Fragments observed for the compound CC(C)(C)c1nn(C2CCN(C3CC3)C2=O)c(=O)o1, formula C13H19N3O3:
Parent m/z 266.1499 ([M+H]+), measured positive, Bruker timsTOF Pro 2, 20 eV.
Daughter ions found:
70.0665;10 C4H8N+
84.0453;2 C4H6NO+
111.0927;7 C6H11N2+
122.0610;4 C7H8NO+
124.0760;2 C7H10NO+
137.1074;3 C8H13N2+
138.1031;4 C7H12N3+
139.0873;15 C7H11N2O+
166.0979;10 C8H12N3O+
183.0772;9 C8H11N2O3+
183.1132;6 C9H15N2O2+
222.1610;71 C12H20N3O+
238.1554;8 C12H20N3O2+
266.1510;100 C13H20N3O3+
